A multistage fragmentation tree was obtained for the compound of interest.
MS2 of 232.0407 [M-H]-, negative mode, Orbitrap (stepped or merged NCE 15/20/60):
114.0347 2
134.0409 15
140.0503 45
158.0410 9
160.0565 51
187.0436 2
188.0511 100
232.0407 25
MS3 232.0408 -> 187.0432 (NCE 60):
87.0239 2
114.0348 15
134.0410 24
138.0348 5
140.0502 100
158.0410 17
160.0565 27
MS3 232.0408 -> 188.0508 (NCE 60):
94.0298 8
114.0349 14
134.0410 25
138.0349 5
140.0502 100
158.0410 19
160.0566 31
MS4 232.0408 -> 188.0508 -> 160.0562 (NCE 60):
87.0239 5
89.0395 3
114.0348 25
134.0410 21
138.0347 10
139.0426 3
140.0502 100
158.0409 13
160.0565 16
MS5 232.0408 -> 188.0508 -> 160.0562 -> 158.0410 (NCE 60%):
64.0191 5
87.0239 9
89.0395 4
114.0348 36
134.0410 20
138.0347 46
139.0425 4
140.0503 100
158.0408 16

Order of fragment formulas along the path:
C12H7FNO3- -(CHO2)-> C11H6FNO-
C12H7FNO3- -(CO2)-> C11H7FNO- -(CO)-> C10H7FN- -(H2)-> C10H5FN-
formula	C12H8FNO3
smiles	O=C(O)c1ccc(=O)n(-c2cccc(F)c2)c1
